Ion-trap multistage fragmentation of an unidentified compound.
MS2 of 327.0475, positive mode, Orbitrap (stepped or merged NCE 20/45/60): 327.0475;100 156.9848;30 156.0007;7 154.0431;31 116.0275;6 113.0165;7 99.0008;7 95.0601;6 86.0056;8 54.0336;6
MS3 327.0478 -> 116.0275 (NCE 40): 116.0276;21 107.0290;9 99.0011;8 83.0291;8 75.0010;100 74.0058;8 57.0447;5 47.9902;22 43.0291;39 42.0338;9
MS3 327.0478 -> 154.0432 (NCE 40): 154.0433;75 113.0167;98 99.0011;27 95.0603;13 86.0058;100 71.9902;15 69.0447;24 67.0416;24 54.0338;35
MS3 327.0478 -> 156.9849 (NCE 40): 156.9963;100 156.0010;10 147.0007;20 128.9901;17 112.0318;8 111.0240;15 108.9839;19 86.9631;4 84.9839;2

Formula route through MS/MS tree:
C13H13ClFN4OS+ -(C10H7ClFNO)-> C3H6N3S+
C13H13ClFN4OS+ -(C7H5ClFNO)-> C6H8N3S+
C13H13ClFN4OS+ -(C6H10N4S)-> C7H3ClFO+
- What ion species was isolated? [M+H]+
- Which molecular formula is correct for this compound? C13H12ClFN4OS
- Give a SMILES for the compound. Cc1nnc(N2CC(NC(=O)c3cc(F)cc(Cl)c3)C2)s1
- Structure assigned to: 3-Chloro-5-fluoro-N-[1-(5-methyl-1,3,4-thiadiazol-2-yl)azetidin-3-yl]benzamide
